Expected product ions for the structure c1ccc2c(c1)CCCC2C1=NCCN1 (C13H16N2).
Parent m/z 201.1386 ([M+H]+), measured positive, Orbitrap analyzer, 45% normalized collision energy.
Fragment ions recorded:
> 30 % at m/z 131.0852 201.1386 71.0600.
5–30 % at m/z 44.0493 91.0539 95.0601.
≤ 5 % at m/z 129.0695 173.1073 97.0757.
